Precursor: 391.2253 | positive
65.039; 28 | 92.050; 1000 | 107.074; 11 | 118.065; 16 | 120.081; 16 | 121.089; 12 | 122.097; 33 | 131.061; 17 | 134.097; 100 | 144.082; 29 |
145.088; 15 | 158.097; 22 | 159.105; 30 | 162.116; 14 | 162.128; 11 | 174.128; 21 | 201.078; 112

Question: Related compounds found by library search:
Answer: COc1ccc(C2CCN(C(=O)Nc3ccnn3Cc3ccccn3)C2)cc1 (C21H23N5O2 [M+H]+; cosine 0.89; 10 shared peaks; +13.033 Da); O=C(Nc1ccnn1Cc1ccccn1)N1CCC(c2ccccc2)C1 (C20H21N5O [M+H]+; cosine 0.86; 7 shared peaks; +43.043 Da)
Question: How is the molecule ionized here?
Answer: [M+H]+
Question: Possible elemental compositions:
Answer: C20H31N4O2P (-1.1 ppm), C22H26N6O (+3.1 ppm), C18H32ClFN4O2 (-4.5 ppm), C21H33F3OS (-6.1 ppm), C15H33ClF2N4O3 (-7.4 ppm); 63 CHNOPSFCl formulas within 10 ppm
Question: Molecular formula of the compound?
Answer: C22H26N6O
Question: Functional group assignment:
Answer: aniline nitrogen, urea, benzene ring, pyridine, pyrazole
Question: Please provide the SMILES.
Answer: C1(CC)CN(C)c2ccccc2CN1C(=O)Nc1ccnn1Cc1ccccn1
Question: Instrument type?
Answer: Bruker timsTOF Pro 2
Question: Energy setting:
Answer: 60 eV
Question: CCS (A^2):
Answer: 190.4
